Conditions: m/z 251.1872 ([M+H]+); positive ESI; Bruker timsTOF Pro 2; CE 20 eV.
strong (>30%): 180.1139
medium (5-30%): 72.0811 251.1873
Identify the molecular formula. C13H22N4O. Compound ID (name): N-[1-methyl-3-(2-methylpropyl)-1H-pyrazol-5-yl]pyrrolidine-1-carboxamide. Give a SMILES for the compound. CC(C)Cc1cc(NC(=O)N2CCCC2)n(C)n1.
